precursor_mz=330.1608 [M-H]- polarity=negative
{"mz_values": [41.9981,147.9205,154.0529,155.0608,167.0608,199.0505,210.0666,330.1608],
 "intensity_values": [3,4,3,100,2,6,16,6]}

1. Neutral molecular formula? C21H21N3O
2. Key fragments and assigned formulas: 210.0666 C12H8N3O-, 155.0608 C10H7N2-, 41.9981 CNO-
3. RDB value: 13
4. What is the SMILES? CCCc1ccc(C(=O)NCc2cccnc2-c2ccncc2)cc1
5. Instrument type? Orbitrap ID-X
6. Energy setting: 45% (normalized)
